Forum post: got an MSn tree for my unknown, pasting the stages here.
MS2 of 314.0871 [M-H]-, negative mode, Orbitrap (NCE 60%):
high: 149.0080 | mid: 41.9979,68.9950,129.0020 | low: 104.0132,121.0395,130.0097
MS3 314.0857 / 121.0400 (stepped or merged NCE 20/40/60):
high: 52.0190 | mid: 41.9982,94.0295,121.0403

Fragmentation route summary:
C12H11F3N5O2-, minus C6H6F3N3O gives C6H5N2O-
{"formula": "C12H12F3N5O2", "smiles": "CC(C(=O)Nc1cnn(C)c1)n1nc(C(F)(F)F)ccc1=O"}
